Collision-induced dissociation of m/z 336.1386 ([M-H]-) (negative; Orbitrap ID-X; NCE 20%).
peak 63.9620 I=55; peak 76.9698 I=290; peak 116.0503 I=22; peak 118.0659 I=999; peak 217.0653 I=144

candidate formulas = C16H23N3O3S (-0.4 ppm), C10H22F3N3O6 (-0.6 ppm), C13H24FN3O4S (-3.8 ppm); 23 CHNOPSFCl formulas within 5 ppm
formula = C16H23N3O3S
fragments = 217.0653 C8H13N2O3S-; 118.0659 C8H8N-; 76.9698 CHO2S-; 63.9620 O2S-
smiles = CS(=O)(=O)NCC1CCCCN1C(=O)N1CCc2ccccc21
